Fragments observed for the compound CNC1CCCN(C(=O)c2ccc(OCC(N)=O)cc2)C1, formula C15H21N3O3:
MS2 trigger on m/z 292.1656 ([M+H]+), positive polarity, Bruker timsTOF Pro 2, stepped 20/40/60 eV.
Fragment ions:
Peak,MZ,Relative intensity
1,93.035,11
2,120.046,5
3,121.030,100
4,178.051,81
5,179.046,10
6,261.124,16
7,262.121,3
8,292.166,34
